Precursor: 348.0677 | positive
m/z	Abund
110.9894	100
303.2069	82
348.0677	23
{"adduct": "[M+Na]+", "candidate_formulas": "C15H16FNO4S (+0.2 ppm), C10H14ClF6N3 (+1.3 ppm), C14H14F2N3O2P (-2.1 ppm); 35 CHNOPSFCl formulas within 5 ppm", "formula": "C15H16FNO4S", "instrument": "Orbitrap ID-X", "collision_energy": "NCE 30%"}
